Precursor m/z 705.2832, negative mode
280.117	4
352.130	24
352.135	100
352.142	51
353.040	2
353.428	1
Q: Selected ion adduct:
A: [2M-H]-
Q: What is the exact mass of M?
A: 353.1439
Q: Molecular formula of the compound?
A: C18H21F2NO4
Q: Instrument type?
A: Bruker timsTOF Pro 2
Q: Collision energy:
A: 20 eV
Q: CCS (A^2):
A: 258.9
